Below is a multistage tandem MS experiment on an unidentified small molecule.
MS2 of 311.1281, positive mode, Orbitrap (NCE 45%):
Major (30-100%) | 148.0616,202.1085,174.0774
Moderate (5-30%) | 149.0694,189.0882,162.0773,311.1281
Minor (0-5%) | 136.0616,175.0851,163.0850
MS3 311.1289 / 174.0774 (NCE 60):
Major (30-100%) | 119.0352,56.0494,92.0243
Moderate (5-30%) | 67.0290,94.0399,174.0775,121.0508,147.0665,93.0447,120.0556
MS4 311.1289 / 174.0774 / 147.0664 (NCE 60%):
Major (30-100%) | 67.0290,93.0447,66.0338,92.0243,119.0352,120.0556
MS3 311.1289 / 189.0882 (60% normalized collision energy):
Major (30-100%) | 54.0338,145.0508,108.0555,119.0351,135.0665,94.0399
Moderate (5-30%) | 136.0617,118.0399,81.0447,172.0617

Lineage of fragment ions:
C12H19N6O2S+, minus C4H11NO2S gives C8H8N5+, minus CHN gives C7H7N4+
C12H19N6O2S+, minus C4H10O2S gives C8H9N6+
1. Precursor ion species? [M+H]+
2. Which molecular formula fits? C12H18N6O2S
3. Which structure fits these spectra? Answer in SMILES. n1cnc(N2CCC(NS(=O)(=O)CC)CC2)c2[nH]cnc12
